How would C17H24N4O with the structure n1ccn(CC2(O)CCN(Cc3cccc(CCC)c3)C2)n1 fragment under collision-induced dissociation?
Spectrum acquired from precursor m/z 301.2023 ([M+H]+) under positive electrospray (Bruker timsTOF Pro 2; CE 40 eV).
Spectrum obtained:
MZ	rel. int.
133.1020	100.0
105.0709	39.5
91.0555	17.5
103.0553	3.5
79.0555	3.0
216.1757	2.0
77.0398	2.0
CCS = 175.1
